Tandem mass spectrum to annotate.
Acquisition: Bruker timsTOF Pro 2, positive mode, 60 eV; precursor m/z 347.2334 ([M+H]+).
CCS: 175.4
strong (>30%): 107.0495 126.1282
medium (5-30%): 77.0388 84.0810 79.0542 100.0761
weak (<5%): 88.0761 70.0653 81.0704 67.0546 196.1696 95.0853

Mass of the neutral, [M+H]+ basis: 347.2334 - 1.0073 = 346.2261 Da
Filtering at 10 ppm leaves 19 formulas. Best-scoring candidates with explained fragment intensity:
C13H30N8OS -0.6 ppm, 99%
C20H30N2O3 +1.4 ppm, 99%
C14H31N6O2P +4.4 ppm, 99%
C16H26N8O +9.1 ppm, 99%
C20H30N2O3 and C16H26N8O tie on the fragments. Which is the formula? C20H30N2O3 (+1.4 ppm, RDBE 7).
Assign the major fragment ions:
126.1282 C8H16N+, loss of C12H15NO3
107.0495 C7H7O+, loss of C13H24N2O2
84.0810 C5H10N+, loss of C15H21NO3; tetrahydropyridinium (piperidine type)
79.0542 C6H7+, loss of C14H24N2O3
77.0388 C6H5+, loss of C14H26N2O3; phenyl
Matched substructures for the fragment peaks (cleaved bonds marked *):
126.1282 *CCCC1CCN(*)CC1
107.0495 *Cc1cccc(O)c1
84.0810 *C1CCN(*)CC1
79.0542 *c1cccc(*)c1
The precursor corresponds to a C20H30N2O3 species with structure C1CC(CCCN2CCOCC2)CCN1C(=O)Cc1cccc(O)c1.
